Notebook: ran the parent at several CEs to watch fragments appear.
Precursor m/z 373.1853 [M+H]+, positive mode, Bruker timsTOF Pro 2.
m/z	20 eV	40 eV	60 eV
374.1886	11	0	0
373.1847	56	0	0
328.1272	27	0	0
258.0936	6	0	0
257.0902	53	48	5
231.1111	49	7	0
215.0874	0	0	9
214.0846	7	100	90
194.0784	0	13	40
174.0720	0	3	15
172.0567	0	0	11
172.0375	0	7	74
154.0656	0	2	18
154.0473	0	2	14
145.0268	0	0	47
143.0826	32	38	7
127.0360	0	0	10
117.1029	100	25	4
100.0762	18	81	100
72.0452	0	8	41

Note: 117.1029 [C5H13N2O+] is the top peak at low CE, replaced by 100.0762 [C5H10NO+] once the energy is high.
{"formula": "C17H23F3N4O2", "smiles": "CN(C)C(=O)CCNC(=O)NC1CCN(c2ccccc2C(F)(F)F)C1"}
